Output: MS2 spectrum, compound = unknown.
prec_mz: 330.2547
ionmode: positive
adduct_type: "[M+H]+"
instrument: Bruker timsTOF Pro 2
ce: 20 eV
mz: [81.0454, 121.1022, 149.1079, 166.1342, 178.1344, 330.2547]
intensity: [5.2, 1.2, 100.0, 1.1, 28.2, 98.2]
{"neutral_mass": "329.2467", "formula": "C20H31N3O", "smiles": "c1cn(C2CCCC2)nc1CN1CC2(CCC2)C1C1CCOCC1"}
